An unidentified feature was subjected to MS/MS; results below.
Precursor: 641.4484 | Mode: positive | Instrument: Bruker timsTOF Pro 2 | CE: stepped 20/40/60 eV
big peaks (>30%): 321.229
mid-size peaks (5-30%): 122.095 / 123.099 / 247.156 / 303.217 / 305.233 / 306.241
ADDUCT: [2M+H]+
FORMULA: C17H28N4O2
SMILES: CCC(=O)N1CCCN(Cc2noc(C3CCCCC3)n2)CC1
